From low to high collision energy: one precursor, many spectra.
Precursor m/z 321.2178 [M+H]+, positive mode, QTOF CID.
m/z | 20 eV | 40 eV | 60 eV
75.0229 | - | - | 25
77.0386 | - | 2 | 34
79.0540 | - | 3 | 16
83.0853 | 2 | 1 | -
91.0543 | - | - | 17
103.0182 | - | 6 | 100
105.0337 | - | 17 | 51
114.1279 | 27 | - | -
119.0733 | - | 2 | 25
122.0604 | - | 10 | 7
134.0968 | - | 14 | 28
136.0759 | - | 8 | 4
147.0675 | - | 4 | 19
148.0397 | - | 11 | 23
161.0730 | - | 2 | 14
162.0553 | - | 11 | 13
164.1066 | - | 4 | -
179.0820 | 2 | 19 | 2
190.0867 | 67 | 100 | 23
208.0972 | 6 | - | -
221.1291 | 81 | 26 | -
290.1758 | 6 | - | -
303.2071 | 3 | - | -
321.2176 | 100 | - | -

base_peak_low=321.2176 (C18H29N2O3+); base_peak_high=103.0182 (C7H3O+)
{"formula": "C18H28N2O3", "smiles": "CC(C)NC(=O)c1ccc(C(=O)N(C)C(CO)C(C)(C)C)cc1", "name": "N1-(1-hydroxy-3,3-dimethylbutan-2-yl)-N1-methyl-N4-(propan-2-yl)benzene-1,4-dicarboxamide"}
